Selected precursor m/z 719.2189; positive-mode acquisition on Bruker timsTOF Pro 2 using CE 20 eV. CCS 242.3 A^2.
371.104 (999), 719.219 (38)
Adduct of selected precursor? [2M+Na]+. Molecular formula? C17H20N2O4S.
